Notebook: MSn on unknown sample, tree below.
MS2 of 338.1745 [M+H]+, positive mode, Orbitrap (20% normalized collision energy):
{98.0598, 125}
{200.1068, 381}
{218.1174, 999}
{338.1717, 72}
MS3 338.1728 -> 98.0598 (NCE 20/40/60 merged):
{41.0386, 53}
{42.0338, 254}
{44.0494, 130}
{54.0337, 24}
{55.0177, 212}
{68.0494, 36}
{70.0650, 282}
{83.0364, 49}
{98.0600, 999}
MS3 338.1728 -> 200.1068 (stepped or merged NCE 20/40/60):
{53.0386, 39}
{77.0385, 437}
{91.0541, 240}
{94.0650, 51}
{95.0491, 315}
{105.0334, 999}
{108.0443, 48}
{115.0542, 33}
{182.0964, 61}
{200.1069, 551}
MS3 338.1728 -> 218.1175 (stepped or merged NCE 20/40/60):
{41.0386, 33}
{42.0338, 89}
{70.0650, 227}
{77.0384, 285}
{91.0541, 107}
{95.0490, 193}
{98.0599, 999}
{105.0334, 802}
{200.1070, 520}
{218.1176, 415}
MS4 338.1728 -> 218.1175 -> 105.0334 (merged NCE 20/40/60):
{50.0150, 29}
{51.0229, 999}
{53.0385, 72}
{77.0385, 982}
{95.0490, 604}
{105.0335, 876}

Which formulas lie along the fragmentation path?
C21H24NO3+ -(C16H16O2)-> C5H8NO+
C21H24NO3+ -(C8H10O2)-> C13H14NO+
C21H24NO3+ -(C8H8O)-> C13H16NO2+ -(C6H11NO)-> C7H5O+
Formula	C21H23NO3
Smiles	CN1C(CC(=O)c2ccccc2)CC(O)C1CC(=O)c1ccccc1
